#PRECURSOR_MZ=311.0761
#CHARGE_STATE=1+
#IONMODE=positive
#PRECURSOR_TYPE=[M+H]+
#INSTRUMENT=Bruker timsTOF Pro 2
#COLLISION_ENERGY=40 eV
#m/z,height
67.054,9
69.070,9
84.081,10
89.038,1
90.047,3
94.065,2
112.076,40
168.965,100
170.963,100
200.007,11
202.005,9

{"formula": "C14H19BrN2O", "smiles": "c1cccc(Br)c1CN(C)C(=O)C1CCC(N)C1"}
